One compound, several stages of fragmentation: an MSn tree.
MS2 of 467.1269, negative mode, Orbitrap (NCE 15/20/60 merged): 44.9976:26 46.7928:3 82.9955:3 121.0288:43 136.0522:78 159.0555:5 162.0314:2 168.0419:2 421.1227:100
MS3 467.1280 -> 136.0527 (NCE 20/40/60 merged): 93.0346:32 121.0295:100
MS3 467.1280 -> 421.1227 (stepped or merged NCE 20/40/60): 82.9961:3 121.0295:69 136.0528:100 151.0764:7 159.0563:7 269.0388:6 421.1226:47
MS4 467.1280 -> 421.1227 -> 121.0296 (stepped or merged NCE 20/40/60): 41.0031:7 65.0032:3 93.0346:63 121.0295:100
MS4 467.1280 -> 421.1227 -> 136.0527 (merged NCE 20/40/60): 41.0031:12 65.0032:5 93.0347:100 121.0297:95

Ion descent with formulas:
C24H23N2O6S- -(C16H15N2O4S)-> C8H8O2-
C24H23N2O6S- -(CH2O2)-> C23H21N2O4S- -(C16H16N2O2S)-> C7H5O2-
C24H23N2O6S- -(CH2O2)-> C23H21N2O4S- -(C15H13N2O2S)-> C8H8O2-
Question: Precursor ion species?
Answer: [M+HCOO]-
Question: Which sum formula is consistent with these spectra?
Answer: C23H22N2O4S
Question: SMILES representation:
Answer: COc1ccc(CC(=O)Nc2ccc3c(c2)N(C(=O)c2cccs2)CC3)cc1OC
